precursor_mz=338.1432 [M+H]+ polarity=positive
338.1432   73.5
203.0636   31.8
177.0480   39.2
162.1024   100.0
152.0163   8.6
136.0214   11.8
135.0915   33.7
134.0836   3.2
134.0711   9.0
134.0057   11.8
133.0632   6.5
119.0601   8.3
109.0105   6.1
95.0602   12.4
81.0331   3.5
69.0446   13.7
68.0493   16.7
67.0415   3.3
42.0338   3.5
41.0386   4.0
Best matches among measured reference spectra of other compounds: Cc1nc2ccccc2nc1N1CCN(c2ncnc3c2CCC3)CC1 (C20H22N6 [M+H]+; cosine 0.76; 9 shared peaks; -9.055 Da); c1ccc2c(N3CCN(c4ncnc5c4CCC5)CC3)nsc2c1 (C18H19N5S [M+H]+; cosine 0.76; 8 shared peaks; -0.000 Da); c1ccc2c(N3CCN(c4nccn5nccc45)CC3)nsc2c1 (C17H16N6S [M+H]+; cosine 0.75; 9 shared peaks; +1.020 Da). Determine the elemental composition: C18H19N5S. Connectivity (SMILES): c1ccc2c(N3CCN(c4ccnc(C5CC5)n4)CC3)nsc2c1. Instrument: Orbitrap ID-X, MSn scans merged into one pseudo-MS2. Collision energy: stepped or merged NCE 20/40/60.
